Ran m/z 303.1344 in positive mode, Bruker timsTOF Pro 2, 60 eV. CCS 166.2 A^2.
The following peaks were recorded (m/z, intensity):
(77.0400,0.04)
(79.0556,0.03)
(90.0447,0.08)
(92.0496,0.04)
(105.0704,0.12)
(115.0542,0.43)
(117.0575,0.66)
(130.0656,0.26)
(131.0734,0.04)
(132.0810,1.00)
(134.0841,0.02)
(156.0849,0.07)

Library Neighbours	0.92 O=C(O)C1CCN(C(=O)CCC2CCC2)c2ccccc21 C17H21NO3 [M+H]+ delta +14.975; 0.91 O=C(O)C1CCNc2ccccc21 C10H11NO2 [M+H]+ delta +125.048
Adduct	[M+H]+
Formula	C16H18N2O4
Smiles	CC(=O)N1CCC(NC(=O)C2(C(=O)O)CC2)c2ccccc21
Name	1-[(1-acetyl-1,2,3,4-tetrahydroquinolin-4-yl)carbamoyl]cyclopropane-1-carboxylic acid
